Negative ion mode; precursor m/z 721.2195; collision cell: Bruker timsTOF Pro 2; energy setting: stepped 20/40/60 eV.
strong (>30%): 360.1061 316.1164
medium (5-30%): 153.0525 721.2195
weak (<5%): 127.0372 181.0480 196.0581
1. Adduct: [2M-H]-
2. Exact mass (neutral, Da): 361.1126
3. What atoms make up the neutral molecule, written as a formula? C19H17F2NO4
4. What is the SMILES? COc1ccc(CNC(=O)C2CC2c2ccc(F)c(F)c2)cc1C(=O)O
